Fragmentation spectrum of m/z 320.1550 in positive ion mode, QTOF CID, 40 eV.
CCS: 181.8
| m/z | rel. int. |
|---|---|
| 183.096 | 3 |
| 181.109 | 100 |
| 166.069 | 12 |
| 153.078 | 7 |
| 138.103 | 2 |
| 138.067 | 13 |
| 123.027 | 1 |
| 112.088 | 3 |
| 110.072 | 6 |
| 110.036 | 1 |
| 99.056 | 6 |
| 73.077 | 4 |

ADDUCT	[M+H]+
PRECURSOR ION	C15H22N5OS+
FRAGMENTS	181.109 C8H13N4O+, 166.069 C9H12NS+, 153.078 C6H9N4O+, 138.067 C6H8N3O+, 112.088 C5H10N3+, 110.072 C5H8N3+, 99.056 C4H7N2O+, 73.077 C3H9N2+
FORMULA	C15H21N5OS
GROUPS	tertiary amine, urea, thiophene, pyrazole
NAME	3-(1-ethyl-1H-pyrazol-4-yl)-1-(2-{4H,5H,6H,7H-thieno[3,2-c]pyridin-5-yl}ethyl)urea
SMILES	CCn1cc(NC(=O)NCCN2CCc3sccc3C2)cn1
